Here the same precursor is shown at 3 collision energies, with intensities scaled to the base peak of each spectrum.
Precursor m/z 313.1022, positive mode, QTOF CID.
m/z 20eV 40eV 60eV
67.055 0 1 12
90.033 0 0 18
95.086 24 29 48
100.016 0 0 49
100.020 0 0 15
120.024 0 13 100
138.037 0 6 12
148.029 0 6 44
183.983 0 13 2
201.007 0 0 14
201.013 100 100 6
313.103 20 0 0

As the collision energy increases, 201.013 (C7H6FN2O2S+) gives way to 120.024 (C7H3FN+) as the dominant ion.
ADDUCT: [M+H]+
FORMULA: C14H17FN2O3S
SMILES: CC1(CO)CCCC1NS(=O)(=O)c1cccc(F)c1C#N
